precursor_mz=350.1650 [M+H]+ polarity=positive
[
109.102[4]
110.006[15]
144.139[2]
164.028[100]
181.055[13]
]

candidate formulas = C16H23N5O2S (+1.4 ppm), C19H25FNO2P (-8.5 ppm), C13H19N9O3 (-9.6 ppm); 52 CHNOPSFCl formulas within 10 ppm
formula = C16H23N5O2S
fragments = 181.055 C7H9N4S+, 164.028 C7H6N3S+, 109.102 C8H13+
smiles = O=C(NCc1nc(-c2cccs2)n[nH]1)NC(CO)C1CCCCC1
instrument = Bruker timsTOF Pro 2
collision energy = 40 eV
ccs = 189.8
